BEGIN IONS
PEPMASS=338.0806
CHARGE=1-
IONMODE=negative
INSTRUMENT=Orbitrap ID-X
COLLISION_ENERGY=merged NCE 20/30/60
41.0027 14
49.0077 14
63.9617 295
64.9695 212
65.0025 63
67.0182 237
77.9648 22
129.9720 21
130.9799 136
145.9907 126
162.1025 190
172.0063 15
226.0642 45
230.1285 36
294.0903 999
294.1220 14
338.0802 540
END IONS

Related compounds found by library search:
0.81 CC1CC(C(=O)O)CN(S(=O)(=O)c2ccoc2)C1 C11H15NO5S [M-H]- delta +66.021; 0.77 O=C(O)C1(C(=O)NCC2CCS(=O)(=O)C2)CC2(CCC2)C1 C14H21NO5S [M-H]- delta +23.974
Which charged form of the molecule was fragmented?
[M-H]-
Deduce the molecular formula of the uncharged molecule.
C14H17N3O5S
Major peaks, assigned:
294.0903 C13H16N3O3S-, 162.1025 C9H12N3-, 67.0182 C4H3O-, 64.9695 HO2S-, 63.9617 O2S-
Detected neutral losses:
CO2 (carbon dioxide) to 294.0903
Report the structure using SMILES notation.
Cn1cc(C(=O)O)c(C2CCCN(S(=O)(=O)c3ccoc3)C2)n1
